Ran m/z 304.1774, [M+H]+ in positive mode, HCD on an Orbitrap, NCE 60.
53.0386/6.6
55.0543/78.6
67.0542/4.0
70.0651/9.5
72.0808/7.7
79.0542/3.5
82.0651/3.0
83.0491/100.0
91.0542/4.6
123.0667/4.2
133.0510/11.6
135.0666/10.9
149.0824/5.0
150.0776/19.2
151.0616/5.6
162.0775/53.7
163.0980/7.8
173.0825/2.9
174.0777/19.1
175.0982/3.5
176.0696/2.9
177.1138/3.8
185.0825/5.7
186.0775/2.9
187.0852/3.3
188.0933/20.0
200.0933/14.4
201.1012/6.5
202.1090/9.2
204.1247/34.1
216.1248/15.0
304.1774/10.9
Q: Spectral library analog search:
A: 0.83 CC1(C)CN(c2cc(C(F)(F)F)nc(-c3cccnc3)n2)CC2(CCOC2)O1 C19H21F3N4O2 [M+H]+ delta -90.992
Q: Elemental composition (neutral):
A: C15H21N5O2
Q: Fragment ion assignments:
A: 204.1247 C10H14N5+; 188.0933 C9H10N5+; 162.0775 C7H8N5+; 83.0491 C5H7O+; 55.0543 C4H7+
Q: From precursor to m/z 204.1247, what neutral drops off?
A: C5H8O2
Q: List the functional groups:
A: morpholine; pyrazole; pyrimidine
Q: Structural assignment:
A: Cn1ncc2c(N3CC(C)(C)OC4(CCOC4)C3)ncnc21
